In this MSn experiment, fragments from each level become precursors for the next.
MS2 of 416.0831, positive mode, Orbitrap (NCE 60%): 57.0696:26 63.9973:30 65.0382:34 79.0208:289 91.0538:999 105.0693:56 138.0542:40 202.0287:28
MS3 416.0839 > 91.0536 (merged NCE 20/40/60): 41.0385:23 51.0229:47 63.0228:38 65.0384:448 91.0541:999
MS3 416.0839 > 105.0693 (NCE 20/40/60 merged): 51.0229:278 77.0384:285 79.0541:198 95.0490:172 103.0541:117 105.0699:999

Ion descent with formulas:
C20H19ClN3O3S+ -(C13H12ClN3O3S)-> C7H7+
1. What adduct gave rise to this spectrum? [M+H]+
2. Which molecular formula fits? C20H18ClN3O3S
3. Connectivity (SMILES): COc1ccc(NC(=O)c2nc(SCc3ccccc3)ncc2Cl)c(OC)c1
